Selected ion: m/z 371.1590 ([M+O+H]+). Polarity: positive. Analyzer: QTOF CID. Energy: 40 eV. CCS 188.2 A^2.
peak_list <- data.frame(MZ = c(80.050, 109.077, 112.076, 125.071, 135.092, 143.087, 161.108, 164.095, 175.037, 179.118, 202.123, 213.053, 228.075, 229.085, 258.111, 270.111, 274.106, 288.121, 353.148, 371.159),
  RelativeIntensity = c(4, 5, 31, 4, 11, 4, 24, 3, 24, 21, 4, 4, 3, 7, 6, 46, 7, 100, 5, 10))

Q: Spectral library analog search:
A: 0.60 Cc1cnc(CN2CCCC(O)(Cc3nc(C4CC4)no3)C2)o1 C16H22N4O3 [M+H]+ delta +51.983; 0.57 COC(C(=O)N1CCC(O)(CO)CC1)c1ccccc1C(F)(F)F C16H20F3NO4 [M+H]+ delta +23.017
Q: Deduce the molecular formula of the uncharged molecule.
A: C18H21F3N2O2
Q: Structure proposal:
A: N#CC1(CN2CCC(O)(Cc3ccc(OC(F)(F)F)cc3)CC2)CC1
